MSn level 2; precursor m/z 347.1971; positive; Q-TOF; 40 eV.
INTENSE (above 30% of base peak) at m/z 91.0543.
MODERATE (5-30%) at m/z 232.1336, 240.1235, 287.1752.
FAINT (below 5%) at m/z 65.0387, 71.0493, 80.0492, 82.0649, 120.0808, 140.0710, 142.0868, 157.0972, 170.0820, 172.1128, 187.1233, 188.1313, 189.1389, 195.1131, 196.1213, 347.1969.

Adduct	[M+H]+
Formula	C19H26N2O4
Smiles	O=C(OC)C1(NC(=O)C2CCCO2)CCCN(Cc2ccccc2)C1
